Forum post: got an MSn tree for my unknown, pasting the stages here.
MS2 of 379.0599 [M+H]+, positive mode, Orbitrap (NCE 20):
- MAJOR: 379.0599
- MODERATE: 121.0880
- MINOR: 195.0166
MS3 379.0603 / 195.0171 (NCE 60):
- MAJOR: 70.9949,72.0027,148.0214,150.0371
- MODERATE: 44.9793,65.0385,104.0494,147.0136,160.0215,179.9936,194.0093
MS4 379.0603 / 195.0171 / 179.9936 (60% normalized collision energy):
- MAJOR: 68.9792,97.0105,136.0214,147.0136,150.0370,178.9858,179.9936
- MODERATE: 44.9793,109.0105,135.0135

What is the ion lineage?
C17H19N2O2S3+, minus C8H10NO2S gives C9H9NS2+, minus CH3 gives C8H6NS2+
- Top-ranked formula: C17H18N2O2S3
- Please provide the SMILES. Cc1cc(C)cc(NS(=O)(=O)c2cc(-c3nc(C)cs3)sc2C)c1
